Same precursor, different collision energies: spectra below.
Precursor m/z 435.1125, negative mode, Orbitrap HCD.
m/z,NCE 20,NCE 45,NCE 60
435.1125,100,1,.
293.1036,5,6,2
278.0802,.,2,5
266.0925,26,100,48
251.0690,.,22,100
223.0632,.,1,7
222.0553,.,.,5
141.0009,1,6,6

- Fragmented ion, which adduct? [M-H]-
- Propose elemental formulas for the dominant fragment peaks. 266.0925 C15H12N3O2-
- State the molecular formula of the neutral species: C22H20N4O4S
- Connectivity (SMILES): COc1ccc(-c2cc3nc4c(c(=O)n3[nH]2)CN(S(=O)(=O)c2ccccc2)CC4)cc1
